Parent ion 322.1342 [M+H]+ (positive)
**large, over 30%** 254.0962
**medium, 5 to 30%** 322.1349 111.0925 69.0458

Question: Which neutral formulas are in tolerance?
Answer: C14H16F5N3 (+1.5 ppm), C15H25Cl2NO2 (+2.1 ppm), C19H16FN3O (-2.5 ppm), C8H18F3N5O5 (+2.9 ppm), C14H19N5O2S (+3.0 ppm); 46 CHNOPSFCl formulas within 10 ppm
Question: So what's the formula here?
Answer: C14H19N5O2S
Question: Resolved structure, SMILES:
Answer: CCN1CCN(S(=O)(=O)c2cccnc2)CC1c1ncc[nH]1
Question: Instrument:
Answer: Bruker timsTOF Pro 2
Question: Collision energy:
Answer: 20 eV
Question: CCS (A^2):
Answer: 168.5
